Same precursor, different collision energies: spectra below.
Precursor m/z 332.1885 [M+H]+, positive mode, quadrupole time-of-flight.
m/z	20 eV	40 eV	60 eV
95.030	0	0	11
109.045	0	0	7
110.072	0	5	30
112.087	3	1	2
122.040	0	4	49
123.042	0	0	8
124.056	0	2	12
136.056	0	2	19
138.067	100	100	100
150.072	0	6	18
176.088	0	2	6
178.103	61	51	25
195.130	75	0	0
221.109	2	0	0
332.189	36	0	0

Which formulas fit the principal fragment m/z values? 195.130 C11H16FN2+; 178.103 C11H13FN+; 150.072 C9H9FN+; 138.067 C6H8N3O+; 136.056 C8H7FN+; 124.056 C7H7FN+; 122.040 C7H5FN+; 110.072 C5H8N3+. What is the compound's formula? C17H22FN5O. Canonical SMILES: Cc1cc(NC(=O)NC2CCCN(c3ccccc3F)C2)nn1C.
